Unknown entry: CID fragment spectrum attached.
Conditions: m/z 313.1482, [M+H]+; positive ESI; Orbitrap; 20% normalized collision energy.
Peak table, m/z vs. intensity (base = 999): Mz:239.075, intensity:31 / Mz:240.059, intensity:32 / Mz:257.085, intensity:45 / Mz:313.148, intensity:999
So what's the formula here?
C16H22ClFN2O
Groups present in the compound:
amide, tertiary amine, benzene ring, pyrrolidine, aryl fluoride, aryl chloride
Connectivity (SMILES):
CC(C)(C)NC(=O)C1CCN(Cc2c(F)cccc2Cl)C1
